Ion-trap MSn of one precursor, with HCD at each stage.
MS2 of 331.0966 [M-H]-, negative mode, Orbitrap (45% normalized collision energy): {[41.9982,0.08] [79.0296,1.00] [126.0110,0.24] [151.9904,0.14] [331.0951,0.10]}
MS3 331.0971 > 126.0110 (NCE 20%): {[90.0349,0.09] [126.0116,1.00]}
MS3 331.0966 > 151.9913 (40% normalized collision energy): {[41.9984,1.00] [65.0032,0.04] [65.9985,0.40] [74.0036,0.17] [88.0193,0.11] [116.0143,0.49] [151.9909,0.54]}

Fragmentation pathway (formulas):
C16H16ClN4O2- -(C10H11N3O2)-> C6H5ClN-
C16H16ClN4O2- -(C9H13N3O)-> C7H3ClNO-
formula: C16H17ClN4O2
smiles: CC(C)CNC(=O)c1ccc(NC(=O)c2ccnnc2)cc1Cl
